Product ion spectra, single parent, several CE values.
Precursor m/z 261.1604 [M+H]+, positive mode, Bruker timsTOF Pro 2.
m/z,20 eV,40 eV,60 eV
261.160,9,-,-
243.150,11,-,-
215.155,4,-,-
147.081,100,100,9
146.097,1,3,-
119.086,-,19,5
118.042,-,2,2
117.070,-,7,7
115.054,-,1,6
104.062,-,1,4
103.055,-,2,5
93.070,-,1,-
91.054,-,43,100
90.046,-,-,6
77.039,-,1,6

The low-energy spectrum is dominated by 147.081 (C10H11O+), the high-energy spectrum by 91.054 (C7H7+).
Q: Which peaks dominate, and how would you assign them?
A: 243.150 C15H19N2O+, 147.081 C10H11O+, 119.086 C9H11+, 91.054 C7H7+
Q: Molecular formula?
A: C15H20N2O2
Q: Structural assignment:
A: CCCc1ccc(C(=O)NC2CCCNC2=O)cc1
